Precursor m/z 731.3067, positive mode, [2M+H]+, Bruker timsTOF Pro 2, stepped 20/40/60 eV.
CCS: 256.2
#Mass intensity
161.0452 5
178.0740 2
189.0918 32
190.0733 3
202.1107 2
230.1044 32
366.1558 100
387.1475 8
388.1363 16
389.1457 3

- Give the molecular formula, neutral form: C19H19N5O3
- Annotated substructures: amide; benzene ring; pyrrolidine; pyrimidine
- Deduced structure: Cc1ccnc2nc(C(=O)N3CCCC3c3ccc4c(c3)OCCO4)nn12
